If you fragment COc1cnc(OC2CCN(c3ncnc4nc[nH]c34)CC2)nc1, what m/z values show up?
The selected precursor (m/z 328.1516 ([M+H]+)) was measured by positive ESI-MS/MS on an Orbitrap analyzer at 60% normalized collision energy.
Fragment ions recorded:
(55.0541, 3) "C4H7+"
(67.0541, 3) "C5H7+"
(119.0351, 3) "C5H3N4+"
(127.0501, 5) "C5H7N2O2+"
(136.0617, 3) "C5H6N5+"
(148.0617, 100) "C6H6N5+"
(174.0776, 33) "C8H8N5+"
(202.1089, 14) "C10H12N5+"
